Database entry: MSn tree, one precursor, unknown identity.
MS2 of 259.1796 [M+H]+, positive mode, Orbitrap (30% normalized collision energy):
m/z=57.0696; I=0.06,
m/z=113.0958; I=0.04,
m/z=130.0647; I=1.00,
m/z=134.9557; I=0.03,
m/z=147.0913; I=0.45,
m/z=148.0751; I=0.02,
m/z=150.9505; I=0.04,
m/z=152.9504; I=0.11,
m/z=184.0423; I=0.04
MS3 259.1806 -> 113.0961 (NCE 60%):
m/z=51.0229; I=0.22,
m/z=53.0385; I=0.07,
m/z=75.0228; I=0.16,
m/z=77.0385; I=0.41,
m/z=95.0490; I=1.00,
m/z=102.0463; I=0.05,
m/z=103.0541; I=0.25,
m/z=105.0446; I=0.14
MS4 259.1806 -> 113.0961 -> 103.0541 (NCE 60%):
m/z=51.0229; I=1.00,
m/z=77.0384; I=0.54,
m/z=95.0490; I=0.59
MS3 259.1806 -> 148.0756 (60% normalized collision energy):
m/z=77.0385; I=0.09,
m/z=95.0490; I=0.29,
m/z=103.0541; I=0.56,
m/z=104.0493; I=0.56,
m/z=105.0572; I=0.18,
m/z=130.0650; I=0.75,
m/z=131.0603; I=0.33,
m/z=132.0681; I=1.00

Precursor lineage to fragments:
C16H23N2O+ -(C9H10N2)-> C7H13O+
Neutral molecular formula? C16H22N2O
Top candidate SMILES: Cc1[nH]c2ccccc2c1NC(=O)CCC(C)(C)C
